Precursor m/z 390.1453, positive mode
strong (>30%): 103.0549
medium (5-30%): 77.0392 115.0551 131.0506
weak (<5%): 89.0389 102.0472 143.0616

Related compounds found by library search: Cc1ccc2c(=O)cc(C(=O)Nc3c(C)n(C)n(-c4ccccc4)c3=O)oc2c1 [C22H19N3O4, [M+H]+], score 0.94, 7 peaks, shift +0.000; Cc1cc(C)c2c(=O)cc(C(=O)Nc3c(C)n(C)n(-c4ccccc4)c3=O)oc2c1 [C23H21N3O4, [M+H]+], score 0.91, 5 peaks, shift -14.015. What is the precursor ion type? [M+H]+. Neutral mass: 389.1376. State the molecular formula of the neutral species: C22H19N3O4. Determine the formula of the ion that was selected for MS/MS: C22H20N3O4+. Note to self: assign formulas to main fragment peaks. 131.0506 C9H7O+, 115.0551 C9H7+, 103.0549 C8H7+, 77.0392 C6H5+. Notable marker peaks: 77.0392 = phenyl. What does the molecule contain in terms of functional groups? amide; benzene ring; pyrazole. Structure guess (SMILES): Cc1ccc2oc(C(=O)Nc3c(C)n(C)n(-c4ccccc4)c3=O)cc(=O)c2c1. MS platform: Bruker timsTOF Pro 2. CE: 60 eV. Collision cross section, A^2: 198.8.
